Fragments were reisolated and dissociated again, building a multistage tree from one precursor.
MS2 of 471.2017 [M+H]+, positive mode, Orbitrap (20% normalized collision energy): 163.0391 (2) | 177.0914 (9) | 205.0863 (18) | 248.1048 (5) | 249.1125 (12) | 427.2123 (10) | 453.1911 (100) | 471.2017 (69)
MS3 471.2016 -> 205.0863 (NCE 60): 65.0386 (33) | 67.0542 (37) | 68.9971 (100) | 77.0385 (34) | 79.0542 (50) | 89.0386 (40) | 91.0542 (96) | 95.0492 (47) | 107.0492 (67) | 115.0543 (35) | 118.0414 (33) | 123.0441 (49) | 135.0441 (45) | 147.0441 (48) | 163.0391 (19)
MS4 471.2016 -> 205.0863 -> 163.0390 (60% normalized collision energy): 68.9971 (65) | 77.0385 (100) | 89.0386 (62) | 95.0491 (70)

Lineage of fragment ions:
C26H31O8+ -(C14H18O5)-> C12H13O3+ -(C3H6)-> C9H7O3+
Candidate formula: C26H30O8
Chemical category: Phenylpropanoids and polyketides / Isocoumarins and derivatives
Give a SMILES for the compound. C(CCCC)c1cc2cc(O)cc(Oc3c(O)cc(O)c(C(=O)O)c3CCCCC)c2c(=O)o1
